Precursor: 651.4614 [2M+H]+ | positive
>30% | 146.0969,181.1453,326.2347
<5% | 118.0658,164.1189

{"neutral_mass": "325.2266", "formula": "C19H27N5", "smiles": "CC(C)c1nnc2n1CC(NC1CCCNc3ccccc31)CC2", "name": "N-[3-(propan-2-yl)-5H,6H,7H,8H-[1,2,4]triazolo[4,3-a]pyridin-6-yl]-2,3,4,5-tetrahydro-1H-1-benzazepin-5-amine", "instrument": "Bruker timsTOF Pro 2", "collision_energy": "20/40/60 eV combined", "ccs": "274.7"}
